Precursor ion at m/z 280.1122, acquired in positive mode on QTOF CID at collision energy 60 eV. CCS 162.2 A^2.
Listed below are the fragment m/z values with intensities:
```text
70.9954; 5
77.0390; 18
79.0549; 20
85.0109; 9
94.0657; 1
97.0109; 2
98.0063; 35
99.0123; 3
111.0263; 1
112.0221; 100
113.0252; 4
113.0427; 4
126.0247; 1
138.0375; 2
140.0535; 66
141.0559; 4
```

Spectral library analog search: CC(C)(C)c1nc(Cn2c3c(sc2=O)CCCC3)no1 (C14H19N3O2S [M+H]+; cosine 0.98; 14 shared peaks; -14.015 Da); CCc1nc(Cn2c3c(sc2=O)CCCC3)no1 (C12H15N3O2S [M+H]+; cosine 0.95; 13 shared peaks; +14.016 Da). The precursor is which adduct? [M+H]+. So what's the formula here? C13H17N3O2S. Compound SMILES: CC(C)c1nc(Cn2c3c(sc2=O)CCCC3)no1. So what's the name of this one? 3-{[5-(propan-2-yl)-1,2,4-oxadiazol-3-yl]methyl}-2,3,4,5,6,7-hexahydro-1,3-benzothiazol-2-one.
